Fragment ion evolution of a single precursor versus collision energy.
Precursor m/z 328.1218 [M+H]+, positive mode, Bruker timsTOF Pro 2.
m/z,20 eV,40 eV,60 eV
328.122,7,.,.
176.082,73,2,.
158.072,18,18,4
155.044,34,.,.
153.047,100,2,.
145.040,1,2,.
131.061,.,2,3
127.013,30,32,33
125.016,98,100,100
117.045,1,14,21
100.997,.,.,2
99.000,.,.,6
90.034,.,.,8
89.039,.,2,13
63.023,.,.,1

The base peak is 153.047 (C9H10Cl+) when the collision energy is low and 125.016 (C7H6Cl+) when it is high.
Which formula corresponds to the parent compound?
C18H18ClN3O
Structure, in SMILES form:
Cc1nc(C(=O)N(C)C(C)Cc2ccc(Cl)cc2)ccc1C#N
